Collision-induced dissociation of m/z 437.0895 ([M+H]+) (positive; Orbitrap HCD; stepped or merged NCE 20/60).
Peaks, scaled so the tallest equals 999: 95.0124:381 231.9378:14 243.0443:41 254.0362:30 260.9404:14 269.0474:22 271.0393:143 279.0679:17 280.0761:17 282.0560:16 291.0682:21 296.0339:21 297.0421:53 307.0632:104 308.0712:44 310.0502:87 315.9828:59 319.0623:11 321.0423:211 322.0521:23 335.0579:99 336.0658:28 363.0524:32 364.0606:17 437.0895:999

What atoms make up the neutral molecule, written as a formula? C23H17ClN2O5
Proper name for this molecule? METHYL 2-{[2-(3-CHLOROPHENYL)-6-(FURAN-2-AMIDO)QUINOLIN-4-YL]OXY}ACETATE
Canonical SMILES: COC(=O)COc1cc(-c2cccc(Cl)c2)nc2ccc(NC(=O)c3ccco3)cc12
